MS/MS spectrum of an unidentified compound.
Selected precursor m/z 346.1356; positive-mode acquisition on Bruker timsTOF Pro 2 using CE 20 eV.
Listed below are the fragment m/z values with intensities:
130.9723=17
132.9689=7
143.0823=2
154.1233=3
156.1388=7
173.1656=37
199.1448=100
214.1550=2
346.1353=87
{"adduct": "[M+H]+", "formula": "C15H24ClN3O2S", "smiles": "c1(Cl)ccc(CNC(=O)NCC2CN(CC(C)C)CCO2)s1"}
